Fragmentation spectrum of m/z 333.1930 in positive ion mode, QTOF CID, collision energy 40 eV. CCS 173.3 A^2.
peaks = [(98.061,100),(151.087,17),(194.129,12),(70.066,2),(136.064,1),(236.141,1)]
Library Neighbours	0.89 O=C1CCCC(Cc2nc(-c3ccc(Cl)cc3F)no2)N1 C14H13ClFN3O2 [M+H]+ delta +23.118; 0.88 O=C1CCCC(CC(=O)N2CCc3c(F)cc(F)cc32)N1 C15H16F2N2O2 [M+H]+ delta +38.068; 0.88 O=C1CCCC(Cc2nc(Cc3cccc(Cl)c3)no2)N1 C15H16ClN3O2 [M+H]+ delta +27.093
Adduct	[M+H]+
Candidate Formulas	C9H26ClFN8O2 (+1.8 ppm), C17H24N4O3 (+2.7 ppm), C12H22F2N8O (-8.2 ppm); 24 CHNOPSFCl formulas within 10 ppm
Formula	C17H24N4O3
Fragments	194.129 C10H16N3O+; 151.087 C8H11N2O+; 98.061 C5H8NO+
Groups	amide, lactam, methoxy, pyridine, piperazine
Name	5-{2-[4-(5-methoxypyridin-2-yl)piperazin-1-yl]-2-oxoethyl}-1-methylpyrrolidin-2-one
Smiles	COc1ccc(N2CCN(C(=O)CC3CCC(=O)N3C)CC2)nc1
